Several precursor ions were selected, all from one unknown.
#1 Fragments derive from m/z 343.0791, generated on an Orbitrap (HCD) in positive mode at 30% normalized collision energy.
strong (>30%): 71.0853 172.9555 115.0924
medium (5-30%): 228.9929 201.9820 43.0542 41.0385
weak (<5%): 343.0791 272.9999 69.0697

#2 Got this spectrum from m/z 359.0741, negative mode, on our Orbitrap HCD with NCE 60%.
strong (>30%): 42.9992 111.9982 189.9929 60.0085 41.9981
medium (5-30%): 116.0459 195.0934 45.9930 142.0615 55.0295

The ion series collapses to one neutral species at 360.0824 from 343.0791 as [M+H-H2O]+, 360.0814 from 359.0741 as [M-H]-.
FORMULA	C14H19BCl2N2O4
FRAGMENTS	from the [M-H]- precursor, 55.0295 C2H3N2-; 42.9992 BO2-; 41.9981 CNO-
NAME	Ixazomib
SMILES	CC(C)CC(NC(=O)CNC(=O)c1cc(Cl)ccc1Cl)B(O)O
